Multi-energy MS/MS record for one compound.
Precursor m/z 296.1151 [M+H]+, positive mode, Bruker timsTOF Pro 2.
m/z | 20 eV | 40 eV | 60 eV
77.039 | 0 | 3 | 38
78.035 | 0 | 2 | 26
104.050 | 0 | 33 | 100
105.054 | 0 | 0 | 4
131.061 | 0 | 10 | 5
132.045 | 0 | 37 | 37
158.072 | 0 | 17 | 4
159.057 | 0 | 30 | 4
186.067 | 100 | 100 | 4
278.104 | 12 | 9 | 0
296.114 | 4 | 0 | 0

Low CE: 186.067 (C10H8N3O+) most intense. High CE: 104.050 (C7H6N+) most intense.
{"fragments": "278.104 C15H12N5O+, 186.067 C10H8N3O+, 158.072 C9H8N3+, 132.045 C8H6NO+, 104.050 C7H6N+, 78.035 C5H4N+, 77.039 C6H5+", "formula": "C15H13N5O2", "smiles": "c1(O)ccncc1NC(=O)c1ccc(-n2cncn2)cc1C"}
